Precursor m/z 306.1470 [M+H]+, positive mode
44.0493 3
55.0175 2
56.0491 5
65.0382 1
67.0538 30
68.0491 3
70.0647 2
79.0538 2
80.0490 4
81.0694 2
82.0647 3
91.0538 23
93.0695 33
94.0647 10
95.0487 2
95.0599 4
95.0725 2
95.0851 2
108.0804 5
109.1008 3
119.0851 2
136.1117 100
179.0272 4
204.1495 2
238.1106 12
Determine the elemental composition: C15H20ClN5. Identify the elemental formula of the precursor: C15H21ClN5+. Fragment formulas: 136.1117 C9H14N+, 93.0695 C7H9+, 67.0538 C5H7+. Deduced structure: Clc1cnn(C2CC3CCC(C2)N3CCn2cccn2)c1. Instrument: Orbitrap ID-X. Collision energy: 60% (normalized).
